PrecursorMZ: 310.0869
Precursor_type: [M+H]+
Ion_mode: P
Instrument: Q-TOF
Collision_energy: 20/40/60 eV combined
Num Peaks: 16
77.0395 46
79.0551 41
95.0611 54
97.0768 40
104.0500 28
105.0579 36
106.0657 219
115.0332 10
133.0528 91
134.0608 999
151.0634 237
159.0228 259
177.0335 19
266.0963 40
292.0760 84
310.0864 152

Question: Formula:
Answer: C13H15N3O4S
Question: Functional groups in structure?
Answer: carboxylic acid, aniline nitrogen, sulfonamide, benzene ring, imidazole
Question: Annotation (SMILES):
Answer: Cc1cc(NS(=O)(=O)c2cn(C)c(C)n2)ccc1C(=O)O
